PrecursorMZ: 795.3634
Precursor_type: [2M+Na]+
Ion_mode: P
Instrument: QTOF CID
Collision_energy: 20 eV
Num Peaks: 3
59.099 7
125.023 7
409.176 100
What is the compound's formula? C21H27ClN4O
Proposed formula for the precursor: C42H54Cl2N8NaO2+
Structure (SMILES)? CC(C)(C)n1cc(C(=O)NC2CC3CCC(C2)N3)c(-c2ccccc2Cl)n1
